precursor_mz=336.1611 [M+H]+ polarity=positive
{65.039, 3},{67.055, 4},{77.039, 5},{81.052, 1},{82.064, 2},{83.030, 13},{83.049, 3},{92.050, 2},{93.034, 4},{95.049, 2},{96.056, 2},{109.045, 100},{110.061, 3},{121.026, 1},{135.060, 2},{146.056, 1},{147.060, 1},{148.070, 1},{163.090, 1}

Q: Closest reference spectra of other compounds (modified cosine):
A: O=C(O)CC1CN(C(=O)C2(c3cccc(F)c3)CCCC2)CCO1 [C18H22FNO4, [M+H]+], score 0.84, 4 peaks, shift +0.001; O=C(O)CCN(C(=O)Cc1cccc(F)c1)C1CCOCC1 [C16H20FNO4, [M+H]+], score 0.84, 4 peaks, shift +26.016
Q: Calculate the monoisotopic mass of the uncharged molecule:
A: 335.1533
Q: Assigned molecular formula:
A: C18H22FNO4
Q: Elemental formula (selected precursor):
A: C18H23FNO4+
Q: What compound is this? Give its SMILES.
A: O=C(NC1CCC(c2cccc(F)c2)C1)C1=CC(O)C(O)C(O)C1
Q: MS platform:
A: Bruker timsTOF Pro 2
Q: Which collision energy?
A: 60 eV
Q: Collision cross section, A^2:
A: 190.4
